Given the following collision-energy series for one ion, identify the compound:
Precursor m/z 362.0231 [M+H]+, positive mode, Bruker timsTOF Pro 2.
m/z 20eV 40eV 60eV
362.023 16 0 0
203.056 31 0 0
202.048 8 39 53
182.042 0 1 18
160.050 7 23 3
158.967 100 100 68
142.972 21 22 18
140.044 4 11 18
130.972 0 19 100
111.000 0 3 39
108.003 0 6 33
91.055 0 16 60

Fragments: 202.048 C9H7F3NO+, 142.972 C6H4ClS+, 130.972 C5H4ClS+, 111.000 C6H4Cl+
Formula: C15H11ClF3NO2S
Smiles: O=C(CS(=O)c1ccc(Cl)cc1)Nc1ccc(C(F)(F)F)cc1
